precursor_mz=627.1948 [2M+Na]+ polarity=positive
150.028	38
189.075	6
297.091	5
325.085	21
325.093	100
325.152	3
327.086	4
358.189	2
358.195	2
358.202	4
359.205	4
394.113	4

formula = C14H14N4O4
groups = carboxylic acid, amide, benzene ring
smiles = Cn1ncc(C(=O)N2CCOc3ccccc3C2C(=O)O)n1
instrument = Bruker timsTOF Pro 2
collision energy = 20/40/60 eV combined
